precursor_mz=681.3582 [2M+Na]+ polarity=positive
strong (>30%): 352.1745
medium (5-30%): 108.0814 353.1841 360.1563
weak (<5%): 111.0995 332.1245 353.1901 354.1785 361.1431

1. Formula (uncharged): C17H23N5O2
2. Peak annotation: 352.1745 C17H23N5NaO2+
3. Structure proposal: CCc1nc(C)c(C(=O)N2CCCC2c2ccc(N(C)C)nn2)o1
4. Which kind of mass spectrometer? Bruker timsTOF Pro 2
5. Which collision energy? 60 eV
6. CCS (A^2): 259.2
